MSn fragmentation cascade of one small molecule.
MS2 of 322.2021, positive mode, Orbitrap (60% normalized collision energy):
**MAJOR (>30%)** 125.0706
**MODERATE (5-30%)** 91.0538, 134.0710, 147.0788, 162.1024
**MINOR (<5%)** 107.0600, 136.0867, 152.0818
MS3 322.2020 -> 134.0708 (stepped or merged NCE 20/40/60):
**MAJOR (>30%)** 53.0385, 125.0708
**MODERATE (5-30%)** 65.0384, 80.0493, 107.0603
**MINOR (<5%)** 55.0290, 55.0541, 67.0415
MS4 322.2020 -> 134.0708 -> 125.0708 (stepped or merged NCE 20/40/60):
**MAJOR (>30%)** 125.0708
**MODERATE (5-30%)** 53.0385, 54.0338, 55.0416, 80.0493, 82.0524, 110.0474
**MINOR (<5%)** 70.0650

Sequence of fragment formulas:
C19H24N5+ -(C12H16N2)-> C7H8N3+
adduct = [M+H]+
formula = C19H23N5
smiles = CCc1cnc(N2CC(n3c(C(C)C)nc4ccccc43)C2)nc1
